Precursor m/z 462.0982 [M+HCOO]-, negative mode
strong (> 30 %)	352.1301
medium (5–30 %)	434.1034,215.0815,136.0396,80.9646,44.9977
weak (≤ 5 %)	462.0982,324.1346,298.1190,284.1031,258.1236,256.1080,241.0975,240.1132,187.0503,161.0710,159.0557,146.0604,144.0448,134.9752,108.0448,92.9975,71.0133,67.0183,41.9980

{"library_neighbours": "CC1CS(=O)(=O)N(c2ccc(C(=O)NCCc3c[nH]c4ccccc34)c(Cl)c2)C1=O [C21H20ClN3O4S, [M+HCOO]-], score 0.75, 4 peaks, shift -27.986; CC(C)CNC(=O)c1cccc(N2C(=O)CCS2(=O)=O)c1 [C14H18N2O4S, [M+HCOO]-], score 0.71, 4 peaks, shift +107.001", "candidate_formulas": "C19H19N3O6S (+1.3 ppm), C11H19Cl2F2N9O2 (-1.6 ppm), C14H14F3N7O5 (-2.0 ppm), C13H21F2N3O8S (-4.2 ppm), C9H17F6N7O3S (-4.3 ppm); 108 CHNOPSFCl formulas within 5 ppm", "formula": "C19H19N3O6S", "precursor_ion": "C20H20N3O8S-", "smiles": "O=C(c1cccc(N2C(=O)CCS2(=O)=O)c1)N1CCN(C(=O)c2ccco2)CC1", "instrument": "Orbitrap ID-X", "collision_energy": "stepped or merged NCE 15/20/60"}
